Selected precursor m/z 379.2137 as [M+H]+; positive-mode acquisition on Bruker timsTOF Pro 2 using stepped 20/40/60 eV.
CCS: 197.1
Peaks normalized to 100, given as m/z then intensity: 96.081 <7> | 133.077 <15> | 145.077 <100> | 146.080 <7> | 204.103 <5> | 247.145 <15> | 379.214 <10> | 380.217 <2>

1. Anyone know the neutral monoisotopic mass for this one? 378.2056
2. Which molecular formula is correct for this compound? C22H26N4O2
3. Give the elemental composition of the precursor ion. C22H27N4O2+
4. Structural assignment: COc1ccccc1NC(=O)C1CCN(Cc2cnc3c(C)cccn23)CC1
